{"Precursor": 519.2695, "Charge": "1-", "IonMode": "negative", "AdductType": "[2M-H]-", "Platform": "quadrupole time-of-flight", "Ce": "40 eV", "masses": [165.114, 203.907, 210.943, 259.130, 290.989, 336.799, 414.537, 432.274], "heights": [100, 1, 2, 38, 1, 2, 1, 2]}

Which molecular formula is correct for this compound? C12H16N6O. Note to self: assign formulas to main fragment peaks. 259.130 C12H15N6O-; 165.114 C8H13N4-. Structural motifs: amide, piperidine, pyrazole. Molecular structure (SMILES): Cc1nc(C2CCCCN2C(=O)c2cn[nH]c2)n[nH]1.
